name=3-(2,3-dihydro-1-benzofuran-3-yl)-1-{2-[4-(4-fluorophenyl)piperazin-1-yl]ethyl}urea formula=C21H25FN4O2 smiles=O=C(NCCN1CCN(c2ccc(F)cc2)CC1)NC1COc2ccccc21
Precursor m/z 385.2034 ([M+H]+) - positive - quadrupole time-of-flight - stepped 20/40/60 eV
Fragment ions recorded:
385.2045 999
87.0556 756
224.1564 515
91.0545 372
207.1298 362
119.0495 303
250.1355 288
267.1620 153
84.0811 145
150.0719 139
122.0405 91
178.0906 83
Collision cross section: 197.8
